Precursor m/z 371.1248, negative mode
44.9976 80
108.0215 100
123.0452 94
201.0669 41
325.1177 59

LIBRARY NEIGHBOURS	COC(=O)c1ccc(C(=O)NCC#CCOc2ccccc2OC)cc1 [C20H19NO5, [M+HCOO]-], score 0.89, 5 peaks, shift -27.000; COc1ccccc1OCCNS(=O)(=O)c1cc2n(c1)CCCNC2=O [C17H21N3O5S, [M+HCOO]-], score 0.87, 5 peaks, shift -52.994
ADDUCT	[M+HCOO]-
CANDIDATE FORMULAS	C18H18N2O4 (-0.2 ppm), C10H20ClFN6O3 (-1.1 ppm), C11H20F6N2S (+4.5 ppm); 25 CHNOPSFCl formulas within 5 ppm
FORMULA	C18H18N2O4
SMILES	COc1ccccc1OCC(=O)N1c2ccccc2CC1C(N)=O
INSTRUMENT	Orbitrap ID-X, MSn scans merged into one pseudo-MS2
COLLISION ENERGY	stepped or merged NCE 15/20/40/60
